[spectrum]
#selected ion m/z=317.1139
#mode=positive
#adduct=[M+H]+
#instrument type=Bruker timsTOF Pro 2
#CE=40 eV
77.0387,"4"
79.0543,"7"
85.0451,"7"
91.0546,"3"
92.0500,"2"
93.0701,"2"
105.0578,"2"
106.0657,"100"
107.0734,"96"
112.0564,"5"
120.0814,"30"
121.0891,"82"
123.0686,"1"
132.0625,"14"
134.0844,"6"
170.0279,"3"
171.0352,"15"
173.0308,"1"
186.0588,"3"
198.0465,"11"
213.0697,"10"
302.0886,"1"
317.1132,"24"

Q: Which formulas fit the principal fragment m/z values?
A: 213.0697 C9H13N2O2S+; 198.0465 C8H10N2O2S+; 132.0625 C6H8F2N+; 121.0891 C8H11N+; 107.0734 C7H9N+; 106.0657 C7H8N+; 85.0451 C5H6F+; 79.0543 C6H7+
Q: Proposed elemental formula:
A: C14H18F2N2O2S
Q: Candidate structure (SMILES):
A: CN(C)c1cccc(S(=O)(=O)N2CC3(CCC3(F)F)C2)c1
